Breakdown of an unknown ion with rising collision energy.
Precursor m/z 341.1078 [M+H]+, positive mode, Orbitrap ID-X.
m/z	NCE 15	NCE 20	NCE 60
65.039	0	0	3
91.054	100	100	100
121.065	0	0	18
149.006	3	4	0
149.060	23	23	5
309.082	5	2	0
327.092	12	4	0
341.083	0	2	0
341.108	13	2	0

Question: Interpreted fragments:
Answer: 327.092 C16H15N4O2S+, 149.060 C9H9O2+, 121.065 C8H9O+, 91.054 C7H7+
Question: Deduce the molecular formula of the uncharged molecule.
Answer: C17H16N4O2S
Question: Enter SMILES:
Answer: COC(=O)c1ccc(CSc2nnnn2Cc2ccccc2)cc1
